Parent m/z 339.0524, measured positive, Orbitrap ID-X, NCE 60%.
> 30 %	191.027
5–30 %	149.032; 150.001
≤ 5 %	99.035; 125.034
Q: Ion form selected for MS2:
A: [M+H]+
Q: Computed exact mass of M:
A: 338.0449
Q: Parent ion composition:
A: C14H10F3N4OS+
Q: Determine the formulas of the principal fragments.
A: 191.027 C9H7N2OS+, 149.032 C5H4F3N2+
Q: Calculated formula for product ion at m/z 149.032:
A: C5H4F3N2+
Q: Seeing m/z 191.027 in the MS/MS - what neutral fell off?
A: C5H3F3N2
Q: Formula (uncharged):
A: C14H9F3N4OS
Q: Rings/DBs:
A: 11
Q: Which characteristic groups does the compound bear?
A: amide, benzene ring, thiazole, pyrimidine, trifluoromethyl
Q: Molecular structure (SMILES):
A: Cc1nc2cc(NC(=O)c3nccc(C(F)(F)F)n3)ccc2s1
Q: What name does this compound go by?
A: N-(2-methyl-1,3-benzothiazol-5-yl)-4-(trifluoromethyl)pyrimidine-2-carboxamide
